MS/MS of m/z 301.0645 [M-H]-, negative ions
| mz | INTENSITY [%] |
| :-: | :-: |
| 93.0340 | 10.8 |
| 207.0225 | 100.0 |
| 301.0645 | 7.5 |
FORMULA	C15H14N2O3S
FRAGMENTS	207.0225 C9H7N2O2S-, 93.0340 C6H5O-
GROUPS	sulfone, benzene ring, imidazole
SMILES	O=S(=O)(CCOc1ccccc1)c1nc2ccccc2[nH]1
INSTRUMENT	Orbitrap ID-X
COLLISION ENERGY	15% (normalized)
